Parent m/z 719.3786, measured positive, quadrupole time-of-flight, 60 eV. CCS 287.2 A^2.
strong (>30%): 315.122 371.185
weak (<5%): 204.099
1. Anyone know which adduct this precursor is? [2M+Na]+
2. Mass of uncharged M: 348.1950
3. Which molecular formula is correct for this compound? C21H24N4O
4. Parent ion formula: C42H48N8NaO2+
5. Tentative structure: CC(C)(C)n1cnc(C(=O)NCC(c2ccccc2)c2ccccc2)n1
